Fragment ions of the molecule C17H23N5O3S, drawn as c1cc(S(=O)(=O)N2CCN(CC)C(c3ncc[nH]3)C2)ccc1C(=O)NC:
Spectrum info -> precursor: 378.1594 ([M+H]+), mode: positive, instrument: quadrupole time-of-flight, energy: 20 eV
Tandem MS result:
ABUNDANT, > 30 %: 310.1223, 378.1598. LESS ABUNDANT, 5–30 %: 69.0462, 111.0926, 112.0999.
Ion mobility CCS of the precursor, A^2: 191.9
